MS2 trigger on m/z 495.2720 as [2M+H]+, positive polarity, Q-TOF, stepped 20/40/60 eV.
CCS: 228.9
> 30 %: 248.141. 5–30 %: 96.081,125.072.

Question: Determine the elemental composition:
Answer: C13H17N3O2
Question: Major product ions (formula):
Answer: 248.141 C13H18N3O2+; 125.072 C6H9N2O+; 96.081 C6H10N+
Question: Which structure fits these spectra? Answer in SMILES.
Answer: O=C(NCc1cncc(O)c1)C12CCC1CNC2
Question: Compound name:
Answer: rac-(1R,5R)-N-[(5-hydroxypyridin-3-yl)methyl]-3-azabicyclo[3.2.0]heptane-1-carboxamide
